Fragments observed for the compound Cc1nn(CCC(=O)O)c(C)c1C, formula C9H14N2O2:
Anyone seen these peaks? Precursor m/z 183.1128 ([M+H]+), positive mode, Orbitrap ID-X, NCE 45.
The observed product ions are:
# m/z  int  label
41.038  16  C3H5+
42.034  9
56.049  11
57.070  100
69.044  6
83.060  41
97.076  6  C5H9N2+
109.039  15
123.091  4  C7H11N2+
127.050  48
153.065  5  C7H9N2O2+
167.081  5  C8H11N2O2+
168.089  6  C8H12N2O2+
183.112  7  C9H15N2O2+
